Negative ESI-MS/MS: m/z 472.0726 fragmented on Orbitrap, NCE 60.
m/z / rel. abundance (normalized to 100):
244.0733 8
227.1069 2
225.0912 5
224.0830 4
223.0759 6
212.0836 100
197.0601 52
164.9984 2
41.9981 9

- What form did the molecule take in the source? [M-H]-
- Which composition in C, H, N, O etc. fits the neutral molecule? C24H21Cl2NO5
- Structure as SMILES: COc1cccc(OC)c1-c1ccc(CC(NC(=O)c2c(Cl)cccc2Cl)C(=O)O)cc1
